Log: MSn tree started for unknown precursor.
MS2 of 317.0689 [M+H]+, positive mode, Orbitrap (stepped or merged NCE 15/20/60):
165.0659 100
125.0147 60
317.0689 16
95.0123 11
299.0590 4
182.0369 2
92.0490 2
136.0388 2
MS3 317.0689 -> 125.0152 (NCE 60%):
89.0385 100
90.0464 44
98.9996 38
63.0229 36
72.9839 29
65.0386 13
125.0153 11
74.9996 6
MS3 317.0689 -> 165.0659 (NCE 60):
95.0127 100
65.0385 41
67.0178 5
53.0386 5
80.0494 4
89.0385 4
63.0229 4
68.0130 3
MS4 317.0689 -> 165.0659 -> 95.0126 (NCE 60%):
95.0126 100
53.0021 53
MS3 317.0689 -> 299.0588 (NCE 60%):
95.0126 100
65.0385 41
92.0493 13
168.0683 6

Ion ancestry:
C16H14ClN2O3+ -(C9H8N2O3)-> C7H6Cl+
C16H14ClN2O3+ -(C8H5ClO)-> C8H9N2O2+
C16H14ClN2O3+ -(H2O)-> C16H12ClN2O2+
1. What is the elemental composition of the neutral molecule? C16H13ClN2O3
2. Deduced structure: O=C(Cc1ccccc1Cl)NCc1cc(-c2ccco2)on1
